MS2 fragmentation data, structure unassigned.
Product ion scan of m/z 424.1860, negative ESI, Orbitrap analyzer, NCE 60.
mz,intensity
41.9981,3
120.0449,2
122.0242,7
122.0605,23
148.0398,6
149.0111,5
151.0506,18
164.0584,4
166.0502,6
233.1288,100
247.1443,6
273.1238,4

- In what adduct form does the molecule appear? [M-H]-
- MolecularFormula: C23H27N3O5
- Deduced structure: C1CCCCC1n1c(=O)c2c(n(CC(=O)Nc3ccc4c(c3)OCCO4)c1=O)CCC2
